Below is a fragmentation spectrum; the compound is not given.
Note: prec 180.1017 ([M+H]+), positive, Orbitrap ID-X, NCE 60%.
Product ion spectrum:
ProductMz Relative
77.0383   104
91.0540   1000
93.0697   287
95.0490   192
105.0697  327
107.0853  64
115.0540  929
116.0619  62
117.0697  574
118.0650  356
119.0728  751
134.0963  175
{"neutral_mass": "179.0946", "precursor_ion": "C10H14NO2+", "formula": "C10H13NO2", "smiles": "Cc1ccc(CC(N)C(=O)O)cc1"}
